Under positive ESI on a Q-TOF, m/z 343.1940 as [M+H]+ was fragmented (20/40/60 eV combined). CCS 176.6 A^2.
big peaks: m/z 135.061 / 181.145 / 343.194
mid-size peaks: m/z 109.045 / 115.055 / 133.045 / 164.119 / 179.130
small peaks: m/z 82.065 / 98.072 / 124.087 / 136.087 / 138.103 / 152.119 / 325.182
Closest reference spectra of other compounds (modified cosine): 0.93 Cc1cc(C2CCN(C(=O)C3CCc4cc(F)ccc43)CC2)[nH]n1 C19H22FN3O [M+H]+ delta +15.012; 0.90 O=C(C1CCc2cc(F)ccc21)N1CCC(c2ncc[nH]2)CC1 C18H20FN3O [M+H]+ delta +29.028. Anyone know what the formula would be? C19H23FN4O. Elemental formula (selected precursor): C19H24FN4O+. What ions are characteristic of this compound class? 109.045 = fluorobenzyl. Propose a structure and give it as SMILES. CCc1nc(C2CCN(C(=O)C3CCc4cc(F)ccc43)CC2)n[nH]1.
